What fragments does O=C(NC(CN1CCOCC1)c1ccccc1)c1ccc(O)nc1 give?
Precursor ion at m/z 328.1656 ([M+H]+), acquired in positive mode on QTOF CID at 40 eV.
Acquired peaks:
```text
91.0550 [0.02]
94.0298 [0.05]
103.0552 [0.06]
105.0708 [0.06]
120.0816 [0.23]
122.0243 [1.00]
190.1236 [0.32]
241.0981 [0.08]
```
